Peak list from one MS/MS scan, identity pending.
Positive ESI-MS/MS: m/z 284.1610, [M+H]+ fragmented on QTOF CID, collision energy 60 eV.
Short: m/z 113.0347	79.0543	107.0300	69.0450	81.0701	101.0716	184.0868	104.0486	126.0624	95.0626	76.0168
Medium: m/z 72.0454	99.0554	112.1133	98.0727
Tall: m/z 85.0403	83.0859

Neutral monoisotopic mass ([M+H]+): 284.1610 - 1.0073 = 283.1537 Da
Within 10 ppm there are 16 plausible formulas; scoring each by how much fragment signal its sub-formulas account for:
C13H21N3O4 +1.8 ppm, 96%
C11H23F2N3OS +2.6 ppm, 93%
C11H26NO5P -4.0 ppm, 42%
C11H18FN7O -6.9 ppm, 98%
C12H24F2NO2P +8.7 ppm, 43%
Equal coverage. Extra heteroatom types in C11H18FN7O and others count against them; C13H21N3O4 stands (+1.8 ppm, RDBE 5).
Major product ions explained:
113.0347 C4H5N2O2+, loss of C9H17NO2
112.1133 C7H14N+, loss of C6H8N2O4
99.0554 C4H7N2O+, loss of C9H15NO3
85.0403 C3H5N2O+, loss of C10H17NO3
83.0859 C6H11+, loss of C7H11N3O4
79.0543 C6H7+, loss of C7H15N3O4
72.0454 C3H6NO+, loss of C10H16N2O3
Annotation: COCc1nn(CC(=O)N(C)C2CCCCC2)c(=O)o1, C13H21N3O4
